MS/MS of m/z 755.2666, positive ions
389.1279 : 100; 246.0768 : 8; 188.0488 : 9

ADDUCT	[2M+Na]+
FORMULA	C21H19FN2O3
SMILES	O=C(COc1ccc2ccccc2c1)NCCNC(=O)c1ccc(F)cc1
INSTRUMENT	Bruker timsTOF Pro 2
COLLISION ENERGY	60 eV
CCS	275.7
